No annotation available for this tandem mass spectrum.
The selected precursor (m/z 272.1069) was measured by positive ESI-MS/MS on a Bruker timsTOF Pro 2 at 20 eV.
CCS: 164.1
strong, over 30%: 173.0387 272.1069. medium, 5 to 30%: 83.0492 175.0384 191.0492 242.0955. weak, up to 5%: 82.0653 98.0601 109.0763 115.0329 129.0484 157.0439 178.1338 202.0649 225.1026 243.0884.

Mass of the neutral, [M+H]+ basis: 272.1069 - 1.0073 = 271.0996 Da
Candidate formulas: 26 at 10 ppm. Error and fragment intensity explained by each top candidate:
C9H11F2N7O +1.1 ppm, 92%
C11H17N3O3S +2.1 ppm, 94%
C9H22NO4PS -4.0 ppm, 96%
C8H15F2N3O5 +6.1 ppm, 92%
Explained-intensity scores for C11H17N3O3S and C9H22NO4PS are indistinguishable; the molecular formula is C11H17N3O3S (+2.1 ppm, RDBE 5).
Interpreting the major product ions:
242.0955 C10H16N3O2S+, loss of formaldehyde (CH2O)
173.0387 C6H9N2O2S+, loss of C5H9NO
157.0439 C6H9N2OS+, loss of C5H9NO2
83.0492 C5H7O+, loss of C6H11N3O2S
82.0653 C5H8N+, loss of C6H10N2O3S
Substructures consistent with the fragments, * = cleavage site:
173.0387 *S(=O)(=O)c1cn(CC)c(C)n1
83.0492 *C1C2COCC12
Result: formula C11H17N3O3S, SMILES CCn1cc(S(=O)(=O)NC2C3COCC32)nc1C
